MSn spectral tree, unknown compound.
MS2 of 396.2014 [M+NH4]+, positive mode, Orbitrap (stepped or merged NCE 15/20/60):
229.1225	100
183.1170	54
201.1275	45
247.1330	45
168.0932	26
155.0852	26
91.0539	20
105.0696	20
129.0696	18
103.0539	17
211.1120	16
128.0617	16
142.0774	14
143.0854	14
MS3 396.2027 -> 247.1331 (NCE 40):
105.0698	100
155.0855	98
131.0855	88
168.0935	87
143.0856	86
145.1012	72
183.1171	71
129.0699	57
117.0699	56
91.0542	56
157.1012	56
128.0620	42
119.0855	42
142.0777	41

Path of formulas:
C20H30NO7+ -(C5H11NO4)-> C15H19O3+
formula: C20H26O7
np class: Terpenoids > Sesquiterpenoids
smiles: C=C(C(=O)OC1CC(C)=CCCC(CO)=CC2OC(=O)C(=C)C21)C(O)CO
name: cnicin
main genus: Centaurea
